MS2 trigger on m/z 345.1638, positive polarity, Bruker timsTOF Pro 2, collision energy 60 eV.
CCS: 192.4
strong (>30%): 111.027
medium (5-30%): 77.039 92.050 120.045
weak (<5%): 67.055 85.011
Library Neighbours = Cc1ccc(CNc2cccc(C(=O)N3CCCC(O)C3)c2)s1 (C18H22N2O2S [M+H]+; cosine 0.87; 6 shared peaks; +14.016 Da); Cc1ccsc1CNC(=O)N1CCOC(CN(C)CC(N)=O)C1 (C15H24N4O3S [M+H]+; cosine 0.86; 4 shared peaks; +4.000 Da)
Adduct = [M+H]+
Neutral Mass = 344.1558
Candidate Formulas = C19H21F5 (+0.5 ppm), C19H24N2O2S (+2.0 ppm), C11H20F4N6O2 (-5.4 ppm); 64 CHNOPSFCl formulas within 10 ppm
Formula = C19H24N2O2S
Precursor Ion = C19H25N2O2S+
Fragments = 120.045 C7H6NO+; 111.027 C6H7S+; 92.050 C6H6N+; 77.039 C6H5+
Diagnostic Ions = 77.039 = phenyl
Smiles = c1cc(NCc2ccsc2C)ccc1C(=O)N(C)C1CCOCC1
